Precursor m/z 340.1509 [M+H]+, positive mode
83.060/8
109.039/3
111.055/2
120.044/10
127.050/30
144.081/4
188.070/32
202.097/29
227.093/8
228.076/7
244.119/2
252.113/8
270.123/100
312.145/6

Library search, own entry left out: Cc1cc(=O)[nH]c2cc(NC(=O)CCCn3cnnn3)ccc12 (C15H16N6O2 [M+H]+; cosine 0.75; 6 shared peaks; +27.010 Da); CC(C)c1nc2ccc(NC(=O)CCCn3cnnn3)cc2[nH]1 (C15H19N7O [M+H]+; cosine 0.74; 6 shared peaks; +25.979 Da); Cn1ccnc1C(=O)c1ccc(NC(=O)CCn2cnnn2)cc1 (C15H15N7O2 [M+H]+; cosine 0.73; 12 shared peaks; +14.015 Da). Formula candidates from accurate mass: C13H21ClF3N5 (-0.4 ppm), C21H19F2NO (+0.5 ppm), C16H17N7O2 (-2.2 ppm); 25 CHNOPSFCl formulas within 5 ppm. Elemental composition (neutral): C16H17N7O2. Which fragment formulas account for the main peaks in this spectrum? 270.123 C15H16N3O2+; 202.097 C11H12N3O+; 188.070 C11H10NO2+; 120.044 C7H6NO+; 83.060 C4H7N2+. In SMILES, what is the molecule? Cn1ccnc1C(=O)c1cccc(NC(=O)CCCn2cnnn2)c1. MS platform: Orbitrap ID-X. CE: NCE 30.
